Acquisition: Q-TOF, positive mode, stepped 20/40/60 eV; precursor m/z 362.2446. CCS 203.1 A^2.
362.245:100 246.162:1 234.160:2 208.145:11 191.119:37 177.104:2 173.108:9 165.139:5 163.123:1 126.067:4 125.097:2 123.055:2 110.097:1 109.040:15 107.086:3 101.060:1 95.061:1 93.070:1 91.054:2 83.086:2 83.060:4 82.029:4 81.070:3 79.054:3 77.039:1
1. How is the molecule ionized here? [M+H]+
2. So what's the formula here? C20H31N3O3
3. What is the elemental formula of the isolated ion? C20H32N3O3+
4. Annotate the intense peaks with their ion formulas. 208.145 C11H18N3O+; 191.119 C11H15N2O+; 109.040 C5H5N2O+
5. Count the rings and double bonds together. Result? 7
6. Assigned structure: c1c(C(=O)NC2CCOC3(CCOCC3)C2)c(C2CCCCC2)nn1C
